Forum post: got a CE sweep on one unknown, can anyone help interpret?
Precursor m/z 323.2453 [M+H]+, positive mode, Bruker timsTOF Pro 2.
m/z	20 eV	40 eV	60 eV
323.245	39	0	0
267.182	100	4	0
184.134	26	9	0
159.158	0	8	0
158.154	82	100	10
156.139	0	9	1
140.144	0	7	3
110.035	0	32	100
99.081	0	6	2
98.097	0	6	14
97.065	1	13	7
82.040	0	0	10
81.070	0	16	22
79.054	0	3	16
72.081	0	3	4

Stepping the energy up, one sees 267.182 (C13H23N4O2+) lose its lead to 110.035 (C4H4N3O+).
Q: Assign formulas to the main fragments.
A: 267.182 C13H23N4O2+; 184.134 C10H18NO2+; 158.154 C9H20NO+; 110.035 C4H4N3O+; 98.097 C6H12N+; 97.065 C6H9O+; 81.070 C6H9+; 79.054 C6H7+
Q: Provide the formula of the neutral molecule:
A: C17H30N4O2
Q: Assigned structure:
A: N(C(=O)N(CCC)CC1CCCCO1)c1cnn(C(C)(C)C)c1
